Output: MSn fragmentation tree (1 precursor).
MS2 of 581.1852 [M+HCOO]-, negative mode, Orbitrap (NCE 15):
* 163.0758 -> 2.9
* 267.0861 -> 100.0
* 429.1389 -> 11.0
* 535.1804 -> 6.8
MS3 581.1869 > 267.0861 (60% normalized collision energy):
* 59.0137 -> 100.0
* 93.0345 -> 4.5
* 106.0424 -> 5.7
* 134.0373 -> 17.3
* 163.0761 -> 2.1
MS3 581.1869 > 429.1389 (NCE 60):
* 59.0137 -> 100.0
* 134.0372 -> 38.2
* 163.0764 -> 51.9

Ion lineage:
C27H33O14- -(C14H18O8)-> C13H15O6-
C27H33O14- -(C8H8O3)-> C19H25O11-
Empirical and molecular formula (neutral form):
C26H32O12
What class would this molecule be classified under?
Carbohydrates and carbohydrate conjugates
2D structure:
c1(O)ccc(CC(O)(C(=O)OCc2ccc(OC3OC(CO)C(O)C(O)C3O)cc2)C(C)OC(C)=O)cc1
